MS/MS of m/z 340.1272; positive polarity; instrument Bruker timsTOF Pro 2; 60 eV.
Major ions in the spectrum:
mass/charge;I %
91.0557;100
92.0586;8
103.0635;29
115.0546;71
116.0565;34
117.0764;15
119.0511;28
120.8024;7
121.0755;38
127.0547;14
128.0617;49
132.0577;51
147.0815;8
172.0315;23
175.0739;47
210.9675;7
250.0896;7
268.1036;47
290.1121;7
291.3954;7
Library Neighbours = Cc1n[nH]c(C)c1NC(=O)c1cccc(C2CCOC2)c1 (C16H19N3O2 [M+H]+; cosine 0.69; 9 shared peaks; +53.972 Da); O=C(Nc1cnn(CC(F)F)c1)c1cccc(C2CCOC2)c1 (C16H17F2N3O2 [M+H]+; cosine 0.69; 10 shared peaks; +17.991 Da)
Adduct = [M+H]+
Formula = C16H16F3N3O2
Fragments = 268.1036 C13H13F3N3+, 172.0315 C6H4F2N3O+, 128.0617 C5H7FN3+, 127.0547 C10H7+, 115.0546 C9H7+
Rdbe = 9
Smiles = c1ccc(C(=O)Nc2cnn(C)c2C(F)(F)F)cc1C1CCOC1
